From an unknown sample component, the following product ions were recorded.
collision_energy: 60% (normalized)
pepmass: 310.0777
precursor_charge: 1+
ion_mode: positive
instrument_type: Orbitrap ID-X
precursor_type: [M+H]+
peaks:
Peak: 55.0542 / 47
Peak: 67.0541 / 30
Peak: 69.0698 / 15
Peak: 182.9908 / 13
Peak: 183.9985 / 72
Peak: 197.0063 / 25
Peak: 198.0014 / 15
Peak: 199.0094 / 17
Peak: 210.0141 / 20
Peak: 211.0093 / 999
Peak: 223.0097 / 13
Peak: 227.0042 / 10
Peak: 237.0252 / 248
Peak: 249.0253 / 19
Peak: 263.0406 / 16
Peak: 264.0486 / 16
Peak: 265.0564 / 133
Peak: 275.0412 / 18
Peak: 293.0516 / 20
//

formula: C14H16ClN3OS
smiles: Cc1cc(Cl)cc2sc(N3CCC(C(N)=O)CC3)nc12
